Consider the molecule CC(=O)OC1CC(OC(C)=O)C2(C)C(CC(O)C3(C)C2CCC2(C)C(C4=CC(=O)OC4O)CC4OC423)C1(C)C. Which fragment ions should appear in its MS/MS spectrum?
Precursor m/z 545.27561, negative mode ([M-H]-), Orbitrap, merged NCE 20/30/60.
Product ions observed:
# Large (over 30%)
59.01349 [C2H3O2-], 97.06560 [C6H9O-], 417.26333 [C25H37O5-], 459.27349 [C27H39O6-], 545.27386 [C30H41O9-]
# Medium (5 to 30%)
83.04973 [C5H7O-], 95.05012 [C6H7O-], 137.06039 [C8H9O2-], 283.16885 [C19H23O2-], 361.23569 [C22H33O4-], 369.21381, 399.25043
